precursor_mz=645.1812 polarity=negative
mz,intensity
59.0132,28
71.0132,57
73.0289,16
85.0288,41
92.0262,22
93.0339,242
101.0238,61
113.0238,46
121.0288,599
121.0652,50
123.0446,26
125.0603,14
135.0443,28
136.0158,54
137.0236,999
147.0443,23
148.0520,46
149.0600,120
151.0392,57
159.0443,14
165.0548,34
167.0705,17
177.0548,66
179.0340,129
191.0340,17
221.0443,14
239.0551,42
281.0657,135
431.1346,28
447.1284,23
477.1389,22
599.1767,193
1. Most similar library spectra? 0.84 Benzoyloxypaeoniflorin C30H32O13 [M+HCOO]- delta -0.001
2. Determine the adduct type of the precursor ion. [M+HCOO]-
3. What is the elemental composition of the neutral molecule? C30H32O13
4. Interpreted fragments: 137.0236 C7H5O3-; 121.0288 C7H5O2-; 93.0339 C6H5O-
5. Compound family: Prenol lipids
6. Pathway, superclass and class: Terpenoids / Monoterpenoids
7. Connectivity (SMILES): CC12CC3(O)OC(O1)C1(COC(=O)c4ccccc4)C3CC21OC1OC(COC(=O)c2ccc(O)cc2)C(O)C(O)C1O
8. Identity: mudanpioside C
9. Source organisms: Paeonia suffruticosa, Paeonia lactiflora
10. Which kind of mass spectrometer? Orbitrap ID-X
11. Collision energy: merged NCE 15/20/60
